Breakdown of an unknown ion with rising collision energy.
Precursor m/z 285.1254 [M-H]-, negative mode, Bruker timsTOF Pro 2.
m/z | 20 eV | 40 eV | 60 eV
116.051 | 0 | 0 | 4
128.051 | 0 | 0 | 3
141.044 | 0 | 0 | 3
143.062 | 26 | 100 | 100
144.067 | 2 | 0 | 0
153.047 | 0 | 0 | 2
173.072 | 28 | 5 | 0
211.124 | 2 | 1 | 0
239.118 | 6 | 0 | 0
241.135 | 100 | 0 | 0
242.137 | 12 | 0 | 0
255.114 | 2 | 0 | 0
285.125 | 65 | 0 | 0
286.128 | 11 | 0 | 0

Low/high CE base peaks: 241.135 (C15H17N2O-) / 143.062 (C9H7N2-).
FRAGMENTS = 241.135 C15H17N2O-, 173.072 C10H9N2O-, 143.062 C9H7N2-
FORMULA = C16H18N2O3
SMILES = CC1(C(=O)O)CCN(c2nc3ccccc3cc2CO)C1
NAME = 1-[3-(hydroxymethyl)quinolin-2-yl]-3-methylpyrrolidine-3-carboxylic acid
